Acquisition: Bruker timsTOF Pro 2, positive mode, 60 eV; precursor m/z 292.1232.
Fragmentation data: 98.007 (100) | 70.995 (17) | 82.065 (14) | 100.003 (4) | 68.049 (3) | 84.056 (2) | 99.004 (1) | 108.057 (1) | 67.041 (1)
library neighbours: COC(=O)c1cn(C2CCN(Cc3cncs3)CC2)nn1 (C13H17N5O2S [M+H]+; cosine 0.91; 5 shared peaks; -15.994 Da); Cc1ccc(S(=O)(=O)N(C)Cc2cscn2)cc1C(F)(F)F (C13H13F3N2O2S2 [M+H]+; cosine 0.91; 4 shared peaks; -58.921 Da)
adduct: [M+H]+
neutral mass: 291.1154
formula: C13H17N5OS
fragments: 98.007 C4H4NS+; 82.065 C5H8N+
rdbe: 8
groups: amide, tertiary amine, pyrrolidine, pyrazole, thiazole
smiles: c1(CN2CCC(n3ccc(NC(C)=O)n3)C2)cncs1
name: N-(1-{1-[(1,3-thiazol-5-yl)methyl]pyrrolidin-3-yl}-1H-pyrazol-3-yl)acetamide
